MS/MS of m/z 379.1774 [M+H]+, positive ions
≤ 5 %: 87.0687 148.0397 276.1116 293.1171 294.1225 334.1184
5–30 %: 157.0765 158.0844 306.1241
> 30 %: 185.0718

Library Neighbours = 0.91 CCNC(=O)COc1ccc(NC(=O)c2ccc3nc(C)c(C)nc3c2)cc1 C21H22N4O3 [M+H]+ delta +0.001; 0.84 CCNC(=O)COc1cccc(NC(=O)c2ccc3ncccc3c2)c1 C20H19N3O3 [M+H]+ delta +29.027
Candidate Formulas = C15H28Cl2N6O (-0.1 ppm), C15H27ClF4N2O2 (+1.1 ppm), C21H22N4O3 (+2.5 ppm), C18H23F5N2O (-7.8 ppm), C20H27ClF4 (-9.6 ppm); 85 CHNOPSFCl formulas within 10 ppm
Formula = C21H22N4O3
Groups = amide; benzene ring
Smiles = Cc1nc2ccc(C(=O)Nc3ccc(OCC(=O)N(C)C)cc3)cc2nc1C
Instrument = Bruker timsTOF Pro 2
Collision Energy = 40 eV
Ccs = 186.8
